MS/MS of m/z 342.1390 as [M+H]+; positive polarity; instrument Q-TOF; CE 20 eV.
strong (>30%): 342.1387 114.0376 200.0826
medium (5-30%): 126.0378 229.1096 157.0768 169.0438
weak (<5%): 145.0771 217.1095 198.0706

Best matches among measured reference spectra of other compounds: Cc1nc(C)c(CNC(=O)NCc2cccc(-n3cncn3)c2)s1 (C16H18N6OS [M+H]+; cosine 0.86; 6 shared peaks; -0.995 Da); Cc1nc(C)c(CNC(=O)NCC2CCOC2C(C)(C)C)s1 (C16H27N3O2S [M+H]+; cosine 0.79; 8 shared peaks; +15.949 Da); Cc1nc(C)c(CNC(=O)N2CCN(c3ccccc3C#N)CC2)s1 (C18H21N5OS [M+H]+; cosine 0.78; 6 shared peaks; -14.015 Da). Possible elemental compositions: C17H19N5OS (+2.0 ppm), C21H21ClFN (-8.6 ppm), C10H24N5O4PS (+9.0 ppm); 54 CHNOPSFCl formulas within 10 ppm. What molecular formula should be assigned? C17H19N5OS. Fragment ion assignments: 200.0826 C11H10N3O+, 126.0378 C6H8NS+, 114.0376 C5H8NS+. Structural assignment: Cc1nc(C)c(CNC(=O)NCc2ccc(-n3cccn3)cc2)s1.
